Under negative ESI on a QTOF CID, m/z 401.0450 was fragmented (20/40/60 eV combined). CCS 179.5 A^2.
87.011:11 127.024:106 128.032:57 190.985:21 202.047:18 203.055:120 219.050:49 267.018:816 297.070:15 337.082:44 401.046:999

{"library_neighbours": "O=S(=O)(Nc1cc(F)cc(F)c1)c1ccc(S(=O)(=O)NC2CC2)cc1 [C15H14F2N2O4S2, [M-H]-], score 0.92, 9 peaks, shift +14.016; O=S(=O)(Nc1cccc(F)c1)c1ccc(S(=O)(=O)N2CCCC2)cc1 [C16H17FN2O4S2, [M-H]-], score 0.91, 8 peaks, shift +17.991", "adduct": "[M-H]-", "candidate_formulas": "C16H16F2N2O4S2 (+0.8 ppm), C19H10N6O3S (-3.1 ppm), C11H21Cl2FO10 (+6.7 ppm), C16H17Cl2FN4OS (+9.6 ppm); 260 CHNOPSFCl formulas within 10 ppm", "formula": "C16H16F2N2O4S2", "rdbe": "9", "smiles": "O=S(=O)(Nc1cc(F)cc(F)c1)c1ccc(S(=O)(=O)N2CCCC2)cc1"}
